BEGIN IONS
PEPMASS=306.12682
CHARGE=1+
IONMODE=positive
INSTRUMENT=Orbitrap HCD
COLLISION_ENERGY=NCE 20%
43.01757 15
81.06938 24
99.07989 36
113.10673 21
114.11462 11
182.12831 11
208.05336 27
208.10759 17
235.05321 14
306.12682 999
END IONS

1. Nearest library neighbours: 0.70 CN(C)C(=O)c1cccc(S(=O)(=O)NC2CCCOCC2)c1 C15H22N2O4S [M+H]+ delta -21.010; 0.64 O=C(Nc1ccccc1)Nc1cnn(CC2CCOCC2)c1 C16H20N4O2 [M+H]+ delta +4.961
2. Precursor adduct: [M+H]+
3. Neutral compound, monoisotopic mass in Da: 305.1198
4. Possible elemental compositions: C14H21ClFNO3 (+0.5 ppm), C15H19N3O2S (-0.8 ppm), C11H22ClF2NO4 (-3.3 ppm), C12H20FN3O3S (-4.6 ppm); 22 CHNOPSFCl formulas within 5 ppm
5. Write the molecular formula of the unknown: C15H19N3O2S
6. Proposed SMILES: O=C(Cc1ccsc1)Nc1cnn(CC2CCCCO2)c1
